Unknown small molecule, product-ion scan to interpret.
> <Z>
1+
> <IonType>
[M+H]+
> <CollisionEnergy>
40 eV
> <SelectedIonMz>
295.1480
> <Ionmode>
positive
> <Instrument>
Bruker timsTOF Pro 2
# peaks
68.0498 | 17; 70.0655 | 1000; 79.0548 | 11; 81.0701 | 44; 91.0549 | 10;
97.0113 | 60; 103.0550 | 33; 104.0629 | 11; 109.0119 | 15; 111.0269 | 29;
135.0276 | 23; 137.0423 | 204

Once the [M+H]+ adduct is accounted for, M = 295.1480 - 1.0073 = 294.1407 Da.
Against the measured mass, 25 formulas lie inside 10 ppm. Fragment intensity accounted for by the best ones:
C15H22N2O2S +1.8 ppm, 100%
C12H21ClF2N4 -5.3 ppm, 94%
C12H20F2N2O4 +5.5 ppm, 96%
C8H19FN8OS +7.0 ppm, 96%
Consensus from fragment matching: C15H22N2O2S (+1.8 ppm error, RDBE 6).
Fragment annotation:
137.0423 C8H9S+, loss of C7H14N2O2
97.0113 C5H5S+, loss of C10H18N2O2
81.0701 C6H9+, loss of C9H14N2O2S
70.0655 C4H8N+, loss of C11H15NO2S; pyrrolinium (proline/pyrrolidine immonium)
Substructures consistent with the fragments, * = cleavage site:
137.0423 *CCCC(*)c1cccs1
97.0113 *C(*)c1cccs1
81.0701 *C1CCC(*)CC1
70.0655 *C1CCCN1*
The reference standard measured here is N-(4-hydroxycyclohexyl)-2-(thiophen-2-yl)pyrrolidine-1-carboxamide, C15H22N2O2S, O=C(NC1CCC(O)CC1)N1CCCC1c1cccs1.
